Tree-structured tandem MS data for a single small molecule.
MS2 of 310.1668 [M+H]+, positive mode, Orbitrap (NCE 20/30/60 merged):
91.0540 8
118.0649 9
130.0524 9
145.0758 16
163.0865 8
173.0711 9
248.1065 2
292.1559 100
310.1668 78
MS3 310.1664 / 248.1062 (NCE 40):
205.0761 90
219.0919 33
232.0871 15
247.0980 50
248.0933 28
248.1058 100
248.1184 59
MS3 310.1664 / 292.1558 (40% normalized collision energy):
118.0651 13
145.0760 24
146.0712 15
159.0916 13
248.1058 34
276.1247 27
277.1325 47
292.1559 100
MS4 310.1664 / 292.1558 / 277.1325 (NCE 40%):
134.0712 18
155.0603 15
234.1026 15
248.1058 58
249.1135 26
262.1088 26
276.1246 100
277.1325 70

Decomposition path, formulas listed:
C17H20N5O+, minus H2O gives C17H18N5+, minus CH3 gives C16H15N5+
1. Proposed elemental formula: C17H19N5O
2. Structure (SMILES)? Cc1c(NC(=O)c2cc(C#N)cc(N(C)C)c2)n[nH]c1C1CC1
